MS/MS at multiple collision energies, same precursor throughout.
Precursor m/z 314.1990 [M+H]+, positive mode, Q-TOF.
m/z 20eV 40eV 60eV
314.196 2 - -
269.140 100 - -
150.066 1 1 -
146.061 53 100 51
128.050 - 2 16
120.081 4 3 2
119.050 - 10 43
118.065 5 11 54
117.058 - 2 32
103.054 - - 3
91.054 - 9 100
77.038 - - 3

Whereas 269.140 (C15H17N4O+) is the most intense fragment under gentle conditions, 91.054 (C7H7+) prevails under harsh ones.
1. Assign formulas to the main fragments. 269.140 C15H17N4O+, 146.061 C9H8NO+, 128.050 C9H6N+, 118.065 C8H8N+, 117.058 C8H7N+, 91.054 C7H7+
2. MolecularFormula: C17H23N5O
3. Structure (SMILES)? CN(C)C(CNC(=O)N1Cc2ccccc2C1)c1cnn(C)c1
